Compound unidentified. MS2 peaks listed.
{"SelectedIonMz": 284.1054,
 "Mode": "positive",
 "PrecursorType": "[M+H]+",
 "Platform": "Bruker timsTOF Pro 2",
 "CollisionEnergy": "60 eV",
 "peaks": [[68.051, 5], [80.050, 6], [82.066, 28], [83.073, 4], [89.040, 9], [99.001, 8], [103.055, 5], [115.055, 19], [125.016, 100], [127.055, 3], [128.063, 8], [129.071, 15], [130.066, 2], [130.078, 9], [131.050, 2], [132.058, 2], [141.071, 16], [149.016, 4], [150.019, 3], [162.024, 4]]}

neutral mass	283.0975
precursor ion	C14H19ClNO3+
formula	C14H18ClNO3
groups	amide, alcohol, methoxy, benzene ring, pyrrolidine, aryl chloride
smiles	COCC(=O)N1CCC(O)(Cc2cccc(Cl)c2)C1
